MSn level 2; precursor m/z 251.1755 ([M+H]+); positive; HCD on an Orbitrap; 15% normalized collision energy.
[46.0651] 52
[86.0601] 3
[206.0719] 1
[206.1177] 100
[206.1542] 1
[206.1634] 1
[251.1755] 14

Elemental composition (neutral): C14H22N2O2
Can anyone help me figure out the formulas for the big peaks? 206.1177 C12H16NO2+; 86.0601 C4H8NO+; 46.0651 C2H8N+
Determine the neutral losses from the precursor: C2H7N (dimethylamine or ethylamine) to 206.1177
Substructure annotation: tertiary amine, carbamate, benzene ring
Putative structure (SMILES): CCN(C)C(=O)Oc1cccc(C(C)N(C)C)c1
Name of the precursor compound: rivastigmine
